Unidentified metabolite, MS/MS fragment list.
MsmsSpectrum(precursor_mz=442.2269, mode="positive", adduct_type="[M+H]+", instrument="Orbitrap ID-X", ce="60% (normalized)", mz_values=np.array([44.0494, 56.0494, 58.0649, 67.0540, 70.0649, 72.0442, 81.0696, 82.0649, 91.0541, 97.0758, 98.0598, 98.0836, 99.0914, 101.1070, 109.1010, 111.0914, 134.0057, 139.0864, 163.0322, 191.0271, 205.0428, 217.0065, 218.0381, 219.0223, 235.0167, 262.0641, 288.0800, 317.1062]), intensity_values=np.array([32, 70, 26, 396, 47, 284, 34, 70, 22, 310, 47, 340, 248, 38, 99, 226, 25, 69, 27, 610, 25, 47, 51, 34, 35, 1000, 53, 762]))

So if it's [M+H]+, the molecule itself is 442.2269 - 1.0073 = 441.2196 Da.
Formula: C23H31N5O2S, -0.5 ppm, RDBE 11 (one of 54 candidates at 5 ppm).
Observed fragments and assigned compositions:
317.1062 C15H17N4O2S+, loss of C8H15N
262.0641 C12H12N3O2S+, loss of C11H20N2
191.0271 C9H7N2OS+, loss of C14H25N3O
98.0836 C5H10N2+, loss of C18H22N3O2S
67.0540 C5H7+, loss of C18H25N5O2S
So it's CN1CCN(C(=O)c2cc(-c3cccs3)n(CC(=O)NCCC3=CCCCC3)n2)CC1, which fits C23H31N5O2S.
